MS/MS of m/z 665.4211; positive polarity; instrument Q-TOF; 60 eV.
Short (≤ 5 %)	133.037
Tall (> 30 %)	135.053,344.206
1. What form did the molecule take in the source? [2M+Na]+
2. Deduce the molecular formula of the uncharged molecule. C16H27N5O2
3. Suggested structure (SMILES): NCCn1cc(C(=O)N2CCC(OCC3CCCC3)CC2)nn1
4. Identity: 2-{4-[4-(cyclopentylmethoxy)piperidine-1-carbonyl]-1H-1,2,3-triazol-1-yl}ethan-1-amine
